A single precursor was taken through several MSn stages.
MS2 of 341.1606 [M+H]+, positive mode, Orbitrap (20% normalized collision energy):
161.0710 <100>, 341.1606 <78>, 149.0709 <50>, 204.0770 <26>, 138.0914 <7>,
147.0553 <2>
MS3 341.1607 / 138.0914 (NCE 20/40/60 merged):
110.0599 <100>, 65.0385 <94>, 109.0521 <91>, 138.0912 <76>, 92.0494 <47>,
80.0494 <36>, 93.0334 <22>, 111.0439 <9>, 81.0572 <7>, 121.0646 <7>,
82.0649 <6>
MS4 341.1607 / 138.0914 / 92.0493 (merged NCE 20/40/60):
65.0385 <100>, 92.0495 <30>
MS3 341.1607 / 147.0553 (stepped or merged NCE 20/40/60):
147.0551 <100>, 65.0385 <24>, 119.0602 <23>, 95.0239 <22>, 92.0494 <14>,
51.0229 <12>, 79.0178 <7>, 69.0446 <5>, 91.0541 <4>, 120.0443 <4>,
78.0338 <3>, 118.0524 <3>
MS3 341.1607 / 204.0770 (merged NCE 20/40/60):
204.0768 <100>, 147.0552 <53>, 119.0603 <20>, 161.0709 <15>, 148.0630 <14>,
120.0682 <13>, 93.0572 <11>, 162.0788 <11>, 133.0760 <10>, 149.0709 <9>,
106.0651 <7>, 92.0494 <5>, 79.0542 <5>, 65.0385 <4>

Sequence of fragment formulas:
C18H21N4O3+, minus C10H9N3O2 gives C8H12NO+, minus C2H6O gives C6H6N+
C18H21N4O3+, minus C10H14N2O2 gives C8H7N2O+
C18H21N4O3+, minus C8H11NO gives C10H10N3O2+
Question: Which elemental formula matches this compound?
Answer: C18H20N4O3
Question: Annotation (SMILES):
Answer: CCOc1ccccc1NC(=O)NCc1ccc(-c2ccnn2C)o1
